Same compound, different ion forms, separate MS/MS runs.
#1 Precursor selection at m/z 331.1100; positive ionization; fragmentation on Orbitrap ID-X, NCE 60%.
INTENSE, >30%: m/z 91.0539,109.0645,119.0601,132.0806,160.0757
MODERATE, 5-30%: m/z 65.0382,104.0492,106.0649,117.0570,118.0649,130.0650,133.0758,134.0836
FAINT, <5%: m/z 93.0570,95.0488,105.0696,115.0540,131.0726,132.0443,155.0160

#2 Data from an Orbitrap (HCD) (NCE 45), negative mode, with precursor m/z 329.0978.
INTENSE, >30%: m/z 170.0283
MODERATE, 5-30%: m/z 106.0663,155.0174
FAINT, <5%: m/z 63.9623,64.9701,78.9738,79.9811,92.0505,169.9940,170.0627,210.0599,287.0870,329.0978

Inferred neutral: 330.1027 from 331.1100 as [M+H]+; 330.1051 from 329.0978 as [M-H]-
1. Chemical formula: C17H18N2O3S
2. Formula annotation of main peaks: from the [M-H]- precursor, 170.0283 C7H8NO2S-, 155.0174 C7H7O2S-, 106.0663 C7H8N-
3. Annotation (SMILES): Cc1ccc(S(=O)(=O)NC2CC(=O)N(c3ccccc3)C2)cc1
